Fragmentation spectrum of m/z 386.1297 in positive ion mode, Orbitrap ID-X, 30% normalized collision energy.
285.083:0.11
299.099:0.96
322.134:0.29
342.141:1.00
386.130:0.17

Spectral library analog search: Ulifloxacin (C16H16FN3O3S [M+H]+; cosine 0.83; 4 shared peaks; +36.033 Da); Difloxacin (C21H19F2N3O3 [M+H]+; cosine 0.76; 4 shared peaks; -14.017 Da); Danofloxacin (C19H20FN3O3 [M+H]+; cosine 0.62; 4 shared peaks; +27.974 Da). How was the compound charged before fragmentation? [M+H]+. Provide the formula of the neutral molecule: C20H17F2N3O3. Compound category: Phenylquinolines. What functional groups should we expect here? carboxylic acid; secondary amine; aniline nitrogen; benzene ring; pyridine; piperazine; aryl fluoride. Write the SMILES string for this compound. O=C(O)c1cn(-c2ccc(F)cc2)c2cc(N3CCNCC3)c(F)cc2c1=O. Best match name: Sarafloxacin.
